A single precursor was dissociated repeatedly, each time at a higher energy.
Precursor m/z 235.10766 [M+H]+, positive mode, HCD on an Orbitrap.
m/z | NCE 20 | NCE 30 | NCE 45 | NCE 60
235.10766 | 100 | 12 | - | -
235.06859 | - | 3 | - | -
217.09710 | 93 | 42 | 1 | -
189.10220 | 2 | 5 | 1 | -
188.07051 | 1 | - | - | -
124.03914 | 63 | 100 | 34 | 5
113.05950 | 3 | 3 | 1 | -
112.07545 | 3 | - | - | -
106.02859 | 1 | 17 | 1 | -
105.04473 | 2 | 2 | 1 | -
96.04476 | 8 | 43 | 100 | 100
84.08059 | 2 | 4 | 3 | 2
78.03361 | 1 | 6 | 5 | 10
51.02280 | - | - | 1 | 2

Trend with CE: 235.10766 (C12H15N2O3+) dominant early, 96.04476 (C5H6NO+) dominant late.
{"fragments": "217.09710 C12H13N2O2+, 124.03914 C6H6NO2+, 106.02859 C6H4NO+, 96.04476 C5H6NO+, 78.03361 C5H4N+", "formula": "C12H14N2O3", "smiles": "O=C(O)C1CCCN(C(=O)c2ccccn2)C1"}
